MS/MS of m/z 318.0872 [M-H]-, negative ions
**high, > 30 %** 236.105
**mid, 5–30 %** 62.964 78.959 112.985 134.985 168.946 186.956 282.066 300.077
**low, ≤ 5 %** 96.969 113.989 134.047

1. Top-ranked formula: C9H23NO7P2
2. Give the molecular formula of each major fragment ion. 300.077 C9H20NO6P2-, 236.105 C9H19NO4P-, 186.956 C2H5O6P2-, 134.985 C3H4O4P-, 78.959 O3P-
3. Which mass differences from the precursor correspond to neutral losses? H2O (water) to 300.077
4. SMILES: CCCCCN(C)CCC(O)(P(=O)(O)O)P(=O)(O)O
5. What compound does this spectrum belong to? Ibandronic Acid
6. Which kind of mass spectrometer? Orbitrap ID-X
7. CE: 30% (normalized)
